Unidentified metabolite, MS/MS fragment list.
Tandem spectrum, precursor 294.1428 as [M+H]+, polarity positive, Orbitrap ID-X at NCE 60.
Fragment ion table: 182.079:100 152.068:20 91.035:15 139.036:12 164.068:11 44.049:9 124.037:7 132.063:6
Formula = C12H18F3N3O2
Rdbe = 4
Smiles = CCCc1nc(CN2CCCC(O)(C(F)(F)F)C2)no1
